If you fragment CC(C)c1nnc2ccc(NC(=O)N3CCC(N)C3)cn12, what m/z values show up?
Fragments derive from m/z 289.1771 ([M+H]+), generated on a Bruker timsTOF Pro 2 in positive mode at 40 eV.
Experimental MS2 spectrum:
203.093 100 [C10H11N4O+]
134.035 78
106.040 24
107.024 15
85.040 4 [C3H5N2O+]
79.028 3 [C4H3N2+]
